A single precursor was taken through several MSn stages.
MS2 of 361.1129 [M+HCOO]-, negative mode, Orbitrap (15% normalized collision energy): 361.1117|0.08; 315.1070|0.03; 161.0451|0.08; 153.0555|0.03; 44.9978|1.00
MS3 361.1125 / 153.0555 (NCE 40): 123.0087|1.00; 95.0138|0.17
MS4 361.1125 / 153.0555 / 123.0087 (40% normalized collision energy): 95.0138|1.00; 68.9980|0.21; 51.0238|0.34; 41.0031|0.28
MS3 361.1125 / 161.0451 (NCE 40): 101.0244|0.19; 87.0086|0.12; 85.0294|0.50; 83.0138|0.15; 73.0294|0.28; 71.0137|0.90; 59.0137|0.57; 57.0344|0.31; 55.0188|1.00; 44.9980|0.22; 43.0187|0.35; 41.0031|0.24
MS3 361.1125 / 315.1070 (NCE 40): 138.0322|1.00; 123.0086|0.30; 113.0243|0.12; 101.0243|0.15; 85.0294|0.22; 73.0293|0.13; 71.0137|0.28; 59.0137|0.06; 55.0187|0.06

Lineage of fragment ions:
C15H21O10-, minus C7H12O7 gives C8H9O3-, minus C2H6 gives C6H3O3-
C15H21O10-, minus C9H12O5 gives C6H9O5-
C15H21O10-, minus CH2O2 gives C14H19O8-
1. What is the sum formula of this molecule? C14H20O8
2. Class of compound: Carbohydrates and carbohydrate conjugates
3. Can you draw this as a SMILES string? COc1ccc(OC2OC(CO)C(O)C(O)C2O)cc1OC
4. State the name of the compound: 3,4-Dimethoxyphenyl beta-D-glucoside
5. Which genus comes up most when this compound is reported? Picea
